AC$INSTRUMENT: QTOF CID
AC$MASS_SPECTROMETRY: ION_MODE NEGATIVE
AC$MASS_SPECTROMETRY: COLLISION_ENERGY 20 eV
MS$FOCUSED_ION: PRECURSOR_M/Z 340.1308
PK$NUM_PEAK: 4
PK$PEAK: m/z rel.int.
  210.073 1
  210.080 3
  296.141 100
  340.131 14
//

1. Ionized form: [M-H]-
2. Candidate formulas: C18H19N3O4 (+1.5 ppm), C11H16F5N7 (-1.9 ppm), C12H28N3O2PS2 (+5.9 ppm); 56 CHNOPSFCl formulas within 10 ppm
3. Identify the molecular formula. C18H19N3O4
4. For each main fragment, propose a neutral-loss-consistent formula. 296.141 C17H18N3O2-
5. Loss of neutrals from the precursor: CO2 (carbon dioxide) to 296.141
6. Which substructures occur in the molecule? carboxylic acid; amide; tertiary amine; benzene ring; pyridine; morpholine
7. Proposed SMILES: O=C(Nc1ccc(CN2CCOCC2)cc1)c1ccc(C(=O)O)nc1
